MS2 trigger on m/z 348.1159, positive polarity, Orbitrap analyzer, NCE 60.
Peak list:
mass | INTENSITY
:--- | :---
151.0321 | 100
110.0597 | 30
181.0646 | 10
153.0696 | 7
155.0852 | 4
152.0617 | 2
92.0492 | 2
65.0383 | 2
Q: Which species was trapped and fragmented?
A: [M+H]+
Q: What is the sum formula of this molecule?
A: C20H17N3OS
Q: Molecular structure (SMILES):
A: Cc1ccnc(NC(=S)NC(=O)c2ccc(-c3ccccc3)cc2)c1
